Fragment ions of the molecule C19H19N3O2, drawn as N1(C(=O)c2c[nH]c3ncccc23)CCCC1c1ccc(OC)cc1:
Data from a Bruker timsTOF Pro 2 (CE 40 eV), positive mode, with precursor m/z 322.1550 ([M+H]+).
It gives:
118.0536, 15 C7H6N2+ / 119.0612, 55 C7H7N2+ / 144.0574, 8 C8H6N3+ / 145.0406, 24 C8H5N2O+ / 147.0561, 70 C8H7N2O+ / 159.0813, 10 C11H11O+ / 161.0917, 12 / 176.1078, 100 C11H14NO+
CCS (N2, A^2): 182.1
